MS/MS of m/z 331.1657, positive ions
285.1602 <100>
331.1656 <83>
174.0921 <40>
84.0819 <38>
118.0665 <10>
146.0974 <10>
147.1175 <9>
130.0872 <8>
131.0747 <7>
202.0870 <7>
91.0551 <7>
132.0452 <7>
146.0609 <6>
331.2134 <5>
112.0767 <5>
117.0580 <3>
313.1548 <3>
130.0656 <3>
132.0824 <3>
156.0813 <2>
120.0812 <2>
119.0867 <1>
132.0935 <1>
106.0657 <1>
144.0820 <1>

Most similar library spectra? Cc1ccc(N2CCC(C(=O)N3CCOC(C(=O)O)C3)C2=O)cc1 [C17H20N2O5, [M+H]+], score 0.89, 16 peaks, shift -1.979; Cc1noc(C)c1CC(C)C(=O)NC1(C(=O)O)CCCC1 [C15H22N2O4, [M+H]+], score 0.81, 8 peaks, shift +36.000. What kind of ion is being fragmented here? [M+H]+. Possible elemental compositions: C18H22N2O4 (+1.4 ppm), C15H23FN2O5 (-2.0 ppm), C17H27ClO4 (-4.1 ppm), C19H23FN2S (+5.5 ppm), C13H28FO6P (-7.1 ppm); 47 CHNOPSFCl formulas within 10 ppm. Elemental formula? C18H22N2O4. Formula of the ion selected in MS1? C18H23N2O4+. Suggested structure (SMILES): Cc1ccc(N2CCC(C(=O)N3CCC(C)(C(=O)O)C3)C2=O)cc1. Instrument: Bruker timsTOF Pro 2. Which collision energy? stepped 20/40/60 eV. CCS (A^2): 181.3.
